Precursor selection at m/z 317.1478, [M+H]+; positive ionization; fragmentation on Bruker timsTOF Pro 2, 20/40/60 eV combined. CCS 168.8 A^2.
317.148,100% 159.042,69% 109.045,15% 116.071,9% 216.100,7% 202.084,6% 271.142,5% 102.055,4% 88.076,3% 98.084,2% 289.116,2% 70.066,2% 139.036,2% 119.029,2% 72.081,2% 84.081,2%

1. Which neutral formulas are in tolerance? C10H17FN8O3 (-0.8 ppm), C15H19F3N2O2 (+2.1 ppm), C13H16N8O2 (+2.9 ppm), C18H16N6 (-9.9 ppm); 43 CHNOPSFCl formulas within 10 ppm
2. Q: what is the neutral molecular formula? C15H19F3N2O2
3. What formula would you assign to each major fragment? 216.100 C11H13F3N+; 202.084 C10H11F3N+; 159.042 C8H6F3+; 116.071 C5H10NO2+; 109.045 C7H6F+
4. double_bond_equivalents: 6
5. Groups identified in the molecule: carboxylic acid; tertiary amine; benzene ring; trifluoromethyl
6. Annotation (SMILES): OC(=O)CN1CCCN(Cc2ccc(C(F)(F)F)cc2)CC1
